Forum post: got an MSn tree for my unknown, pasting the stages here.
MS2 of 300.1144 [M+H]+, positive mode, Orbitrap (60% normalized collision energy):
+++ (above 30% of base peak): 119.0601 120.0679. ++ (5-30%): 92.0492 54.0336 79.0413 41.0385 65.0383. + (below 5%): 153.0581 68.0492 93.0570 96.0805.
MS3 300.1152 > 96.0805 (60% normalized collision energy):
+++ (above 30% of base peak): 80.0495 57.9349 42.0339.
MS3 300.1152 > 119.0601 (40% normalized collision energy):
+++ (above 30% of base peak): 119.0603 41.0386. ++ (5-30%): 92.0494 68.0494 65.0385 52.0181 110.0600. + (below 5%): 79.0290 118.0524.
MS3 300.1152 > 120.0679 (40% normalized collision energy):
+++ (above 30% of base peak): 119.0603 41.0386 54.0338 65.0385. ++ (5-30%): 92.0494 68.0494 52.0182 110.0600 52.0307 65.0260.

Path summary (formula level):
C16H15FN3O2+ -(C9H8FNO2)-> C7H7N2+
C16H15FN3O2+ -(C9H7FNO2)-> C7H8N2+
- Which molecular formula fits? C16H14FN3O2
- In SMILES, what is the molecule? C1CC1c1nccc(C(=O)N2CCOc3cccc(F)c32)n1
